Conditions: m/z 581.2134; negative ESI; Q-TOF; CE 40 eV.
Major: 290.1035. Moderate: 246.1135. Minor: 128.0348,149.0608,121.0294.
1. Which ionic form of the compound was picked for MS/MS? [2M-H]-
2. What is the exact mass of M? 291.1107
3. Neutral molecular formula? C15H17NO5
4. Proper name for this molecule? 2-{[2-(2,3-dihydro-1,4-benzodioxin-6-yl)ethyl]carbamoyl}cyclopropane-1-carboxylic acid
5. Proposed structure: O=C(O)C1CC1C(=O)NCCc1ccc2c(c1)OCCO2
